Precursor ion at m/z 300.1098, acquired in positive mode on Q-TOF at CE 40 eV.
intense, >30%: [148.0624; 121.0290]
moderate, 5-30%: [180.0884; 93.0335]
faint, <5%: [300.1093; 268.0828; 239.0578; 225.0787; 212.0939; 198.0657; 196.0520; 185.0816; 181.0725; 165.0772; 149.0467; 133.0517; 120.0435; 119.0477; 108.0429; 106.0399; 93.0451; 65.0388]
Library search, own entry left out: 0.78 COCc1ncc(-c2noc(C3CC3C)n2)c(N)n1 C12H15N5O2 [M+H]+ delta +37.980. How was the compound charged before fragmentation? [M+H]+. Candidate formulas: C14H13N5O3 (+2.3 ppm), C10H21NO7S (-4.5 ppm), C14H16ClF2N3 (+8.2 ppm); 34 CHNOPSFCl formulas within 10 ppm. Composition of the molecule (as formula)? C14H13N5O3. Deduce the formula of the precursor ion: C14H14N5O3+. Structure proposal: COCc1ncc(-c2noc(-c3ccccc3O)n2)c(N)n1.
